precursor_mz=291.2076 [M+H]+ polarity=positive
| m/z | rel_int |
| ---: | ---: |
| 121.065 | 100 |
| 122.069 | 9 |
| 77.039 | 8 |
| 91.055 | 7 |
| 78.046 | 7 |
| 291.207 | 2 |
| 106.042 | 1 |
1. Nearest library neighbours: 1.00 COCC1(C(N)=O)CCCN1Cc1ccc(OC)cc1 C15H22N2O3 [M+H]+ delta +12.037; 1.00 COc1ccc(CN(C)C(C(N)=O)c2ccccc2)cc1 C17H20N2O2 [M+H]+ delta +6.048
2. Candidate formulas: C10H26N8S (+0.7 ppm), C15H31O3P (-2.6 ppm), C17H26N2O2 (+3.1 ppm), C16H31ClO2 (-3.2 ppm); 9 CHNOPSFCl formulas within 10 ppm
3. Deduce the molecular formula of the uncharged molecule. C17H26N2O2
4. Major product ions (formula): 121.065 C8H9O+, 91.055 C7H7+, 78.046 C6H6+, 77.039 C6H5+
5. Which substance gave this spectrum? N-cyclohexyl-3-{[(4-methoxyphenyl)methyl]amino}propanamide
6. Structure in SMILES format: COc1ccc(CNCCC(=O)NC2CCCCC2)cc1
7. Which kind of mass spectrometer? Bruker timsTOF Pro 2
8. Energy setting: stepped 20/40/60 eV
9. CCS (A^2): 180.9
